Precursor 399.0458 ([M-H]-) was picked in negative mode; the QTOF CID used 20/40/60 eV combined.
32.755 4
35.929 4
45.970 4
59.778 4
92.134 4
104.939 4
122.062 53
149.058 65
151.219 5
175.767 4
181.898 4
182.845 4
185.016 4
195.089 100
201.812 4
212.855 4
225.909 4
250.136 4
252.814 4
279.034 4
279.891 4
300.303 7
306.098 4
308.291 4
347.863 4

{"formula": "C18H17BrN4O2", "smiles": "C(NC(=O)c1onc2c1CCCC2)c1cnn(-c2ccc(Br)cc2)c1"}
